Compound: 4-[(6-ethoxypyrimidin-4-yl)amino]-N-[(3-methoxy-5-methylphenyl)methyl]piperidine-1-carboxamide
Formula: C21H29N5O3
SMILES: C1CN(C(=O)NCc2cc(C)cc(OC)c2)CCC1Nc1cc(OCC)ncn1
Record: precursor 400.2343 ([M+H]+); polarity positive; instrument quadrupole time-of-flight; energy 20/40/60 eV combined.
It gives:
mz <- c(400.2352, 135.0811, 249.1355, 112.0513, 84.0818, 140.0826, 221.1043, 223.1561, 138.0307, 105.0706, 150.0672, 193.0732)
intensity <- c(100, 43, 26, 18, 14, 13, 11, 11, 4, 3, 3, 2)
CCS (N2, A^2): 188.2
